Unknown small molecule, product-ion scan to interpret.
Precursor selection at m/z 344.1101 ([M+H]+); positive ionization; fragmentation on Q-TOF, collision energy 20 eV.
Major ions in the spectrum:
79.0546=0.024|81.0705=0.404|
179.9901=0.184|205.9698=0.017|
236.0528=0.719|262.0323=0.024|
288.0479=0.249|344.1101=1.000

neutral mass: 343.1024
precursor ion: C14H22N3O3S2+
fragments: 288.0479 C10H14N3O3S2+, 236.0528 C7H14N3O2S2+, 81.0705 C6H9+
neutral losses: C4H8 (butene) to 288.0479
formula: C14H21N3O3S2
rdbe: 6
groups: amide; sulfonamide; thiazole
smiles: CC(C)(C)NS(=O)(=O)c1cnc(NC(=O)C2(C)C=CCC2)s1
